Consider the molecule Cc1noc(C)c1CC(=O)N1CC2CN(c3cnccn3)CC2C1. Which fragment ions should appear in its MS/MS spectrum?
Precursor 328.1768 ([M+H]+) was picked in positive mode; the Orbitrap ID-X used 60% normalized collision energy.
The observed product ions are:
high, over 30%: 68.049 [C4H6N+], 110.060 [C6H8NO+], 191.129 [C10H15N4+]
mid, 5 to 30%: 44.049 [C2H6N+], 122.071 [C6H8N3+], 96.081 [C6H10N+], 82.065 [C5H8N+], 148.087 [C8H10N3+], 108.055 [C5H6N3+], 189.113 [C10H13N4+], 81.044 [C4H5N2+], 42.034 [C2H4N+]
